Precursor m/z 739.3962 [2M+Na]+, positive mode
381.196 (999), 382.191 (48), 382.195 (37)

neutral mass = 358.2039
formula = C16H30N4O3S
precursor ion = C32H60N8NaO6S2+
instrument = Bruker timsTOF Pro 2
collision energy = 40 eV
ccs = 272.5
